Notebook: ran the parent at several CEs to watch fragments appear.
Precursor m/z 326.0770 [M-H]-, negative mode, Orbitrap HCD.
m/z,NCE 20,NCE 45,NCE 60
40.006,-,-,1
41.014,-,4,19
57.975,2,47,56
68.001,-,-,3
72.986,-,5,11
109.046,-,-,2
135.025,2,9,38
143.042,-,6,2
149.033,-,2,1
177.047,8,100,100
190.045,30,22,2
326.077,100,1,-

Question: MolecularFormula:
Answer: C17H14FN3OS
Question: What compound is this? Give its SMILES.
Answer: Cc1ccccc1-c1nnc(NC(=O)Cc2ccc(F)cc2)s1
Question: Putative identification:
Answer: 2-(4-fluorophenyl)-N-[5-(2-methylphenyl)-1,3,4-thiadiazol-2-yl]acetamide
